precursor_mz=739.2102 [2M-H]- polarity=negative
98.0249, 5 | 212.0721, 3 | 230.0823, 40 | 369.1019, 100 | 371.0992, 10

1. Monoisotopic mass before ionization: 370.1084
2. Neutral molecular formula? C20H19ClN2O3
3. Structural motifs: amide, lactam, phenol, benzene ring, aryl chloride
4. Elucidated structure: O=C(C1CC(=O)N(c2ccccc2Cl)C1)N1CCc2c(O)cccc2C1
5. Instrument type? Bruker timsTOF Pro 2
6. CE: 20/40/60 eV combined
7. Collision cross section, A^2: 260.6
